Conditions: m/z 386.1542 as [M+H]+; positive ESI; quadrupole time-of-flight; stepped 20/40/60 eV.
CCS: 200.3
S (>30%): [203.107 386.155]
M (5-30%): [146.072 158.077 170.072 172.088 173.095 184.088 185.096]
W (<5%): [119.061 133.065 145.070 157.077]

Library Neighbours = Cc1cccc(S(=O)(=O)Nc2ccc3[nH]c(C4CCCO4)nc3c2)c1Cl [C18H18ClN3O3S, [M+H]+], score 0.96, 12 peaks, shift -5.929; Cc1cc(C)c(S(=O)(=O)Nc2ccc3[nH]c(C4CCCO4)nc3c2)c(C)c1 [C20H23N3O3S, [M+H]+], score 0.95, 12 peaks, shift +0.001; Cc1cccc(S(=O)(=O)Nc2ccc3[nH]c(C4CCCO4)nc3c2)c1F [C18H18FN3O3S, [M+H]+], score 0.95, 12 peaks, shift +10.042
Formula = C20H23N3O3S
Fragments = 184.088 C11H10N3+; 172.088 C10H10N3+; 170.072 C10H8N3+; 146.072 C8H8N3+
Name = N-[2-(oxolan-2-yl)-1H-1,3-benzodiazol-5-yl]-2-(propan-2-yl)benzene-1-sulfonamide
Smiles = CC(C)c1ccccc1S(=O)(=O)Nc1ccc2[nH]c(C3CCCO3)nc2c1
